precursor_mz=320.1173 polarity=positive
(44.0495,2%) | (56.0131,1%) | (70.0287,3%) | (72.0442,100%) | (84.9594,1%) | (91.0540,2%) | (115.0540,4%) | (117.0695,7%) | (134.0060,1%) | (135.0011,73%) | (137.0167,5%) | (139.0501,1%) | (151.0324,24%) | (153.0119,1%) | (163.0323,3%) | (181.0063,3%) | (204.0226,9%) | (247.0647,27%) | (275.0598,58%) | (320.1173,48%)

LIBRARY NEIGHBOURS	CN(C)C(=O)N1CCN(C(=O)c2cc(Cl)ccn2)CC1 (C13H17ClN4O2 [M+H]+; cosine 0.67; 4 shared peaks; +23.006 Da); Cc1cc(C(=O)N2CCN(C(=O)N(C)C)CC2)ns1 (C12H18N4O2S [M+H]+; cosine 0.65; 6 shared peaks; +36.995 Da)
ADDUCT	[M+H]+
FORMULA	C14H17N5O2S
FRAGMENTS	275.0598 C12H11N4O2S+; 135.0011 C6H3N2S+; 72.0442 C3H6NO+
RDBE	9
SMILES	CN(C)C(=O)N1CCN(C(=O)c2ncnc3ccsc23)CC1
INSTRUMENT	Orbitrap ID-X
COLLISION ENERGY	merged NCE 20/30/60
